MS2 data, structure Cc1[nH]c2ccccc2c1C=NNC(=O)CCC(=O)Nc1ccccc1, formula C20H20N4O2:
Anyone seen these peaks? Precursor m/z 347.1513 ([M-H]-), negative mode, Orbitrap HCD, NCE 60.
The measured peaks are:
mass/charge;I(rel);Ion
172.0871;4;C10H10N3-
157.0762;8;C10H9N2-
155.0606;100;C10H7N2-
154.0528;6;C10H6N2-
146.0603;6;C9H8NO-
130.0653;5;C9H8N-
98.0241;22;C4H4NO2-
92.0499;18;C6H6N-
41.9980;7;CNO-
